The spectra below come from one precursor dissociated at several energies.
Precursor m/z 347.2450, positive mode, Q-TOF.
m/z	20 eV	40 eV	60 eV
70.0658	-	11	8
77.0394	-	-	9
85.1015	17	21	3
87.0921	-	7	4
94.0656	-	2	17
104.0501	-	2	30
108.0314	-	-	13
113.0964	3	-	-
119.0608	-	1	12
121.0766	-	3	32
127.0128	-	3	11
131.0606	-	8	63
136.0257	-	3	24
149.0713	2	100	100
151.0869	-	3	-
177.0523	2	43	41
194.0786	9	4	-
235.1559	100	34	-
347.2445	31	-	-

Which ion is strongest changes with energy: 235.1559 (C12H19N4O+) at the low end, 149.0713 (C8H9N2O+) at the high end.
Adduct	[M+H]+
Fragments	235.1559 C12H19N4O+; 149.0713 C8H9N2O+; 131.0606 C8H7N2+; 121.0766 C7H9N2+; 119.0608 C7H7N2+; 108.0314 C5H4N2O+; 104.0501 C7H6N+; 94.0656 C6H8N+
Formula	C19H30N4O2
Smiles	CCCC(CC)C(=O)N1CCC(NC(=O)c2cncnc2C(C)C)C1
